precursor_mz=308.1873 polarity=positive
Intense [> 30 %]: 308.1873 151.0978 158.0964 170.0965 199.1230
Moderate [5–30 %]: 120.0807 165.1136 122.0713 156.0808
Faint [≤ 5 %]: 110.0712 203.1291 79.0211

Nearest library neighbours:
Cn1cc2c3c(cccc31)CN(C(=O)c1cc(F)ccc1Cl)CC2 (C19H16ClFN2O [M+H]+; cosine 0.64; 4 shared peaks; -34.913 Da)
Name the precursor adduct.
[M+H-H2O]+
Possible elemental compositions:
C18H23N5O (+1.0 ppm), C15H24FN5O2 (-2.5 ppm), C10H27N7O3S (+3.0 ppm), C16H28N3O2P (-4.1 ppm), C17H28ClN3O (-4.6 ppm); 9 CHNOPSFCl formulas within 5 ppm
Q: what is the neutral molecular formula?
C18H23N5O
Detected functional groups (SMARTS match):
piperidine; pyrimidine
What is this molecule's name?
4-cyclobutyl-6-{4-[(pyrazin-2-yloxy)methyl]piperidin-1-yl}pyrimidine
Top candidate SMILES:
c1cnc(OCC2CCN(c3cc(C4CCC4)ncn3)CC2)cn1
Instrument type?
Orbitrap ID-X
Collision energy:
NCE 20
